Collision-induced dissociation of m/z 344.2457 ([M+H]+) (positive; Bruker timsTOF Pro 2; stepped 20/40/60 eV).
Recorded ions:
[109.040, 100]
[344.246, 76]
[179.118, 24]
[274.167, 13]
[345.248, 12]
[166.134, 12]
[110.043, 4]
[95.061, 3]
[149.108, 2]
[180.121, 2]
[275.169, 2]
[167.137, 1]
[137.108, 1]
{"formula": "C19H29N5O", "groups": "amide, pyrrolidine, pyrazole", "smiles": "CCC(CC)n1nc(C(=O)N2CCC(Cc3cnn(C)c3)C2)cc1C"}
